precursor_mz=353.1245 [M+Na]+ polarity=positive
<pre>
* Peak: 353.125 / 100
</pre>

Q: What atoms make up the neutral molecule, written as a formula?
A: C13H22N4O4S
Q: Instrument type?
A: Orbitrap ID-X
Q: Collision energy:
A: 20% (normalized)
